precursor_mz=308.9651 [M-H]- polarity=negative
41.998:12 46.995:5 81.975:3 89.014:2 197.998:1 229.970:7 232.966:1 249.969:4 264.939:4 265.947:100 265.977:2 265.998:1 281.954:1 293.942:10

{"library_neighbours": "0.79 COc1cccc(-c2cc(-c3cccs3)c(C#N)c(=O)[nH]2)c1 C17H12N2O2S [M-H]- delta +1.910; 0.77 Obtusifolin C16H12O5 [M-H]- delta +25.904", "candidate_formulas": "C11H3F5O3S (+0.2 ppm), C13H8Cl2N2OS (-3.4 ppm), C14H2F4O2S (+3.9 ppm); 36 CHNOPSFCl formulas within 5 ppm", "formula": "C13H8Cl2N2OS", "precursor_ion": "C13H7Cl2N2OS-", "fragments": "293.942 C12H4Cl2N2OS-, 265.947 C11H4Cl2N2S-, 41.998 CNO-", "rdbe": "10", "smiles": "CSc1cc(-c2ccc(Cl)cc2Cl)[nH]c(=O)c1C#N", "instrument": "Orbitrap ID-X", "collision_energy": "60% (normalized)"}
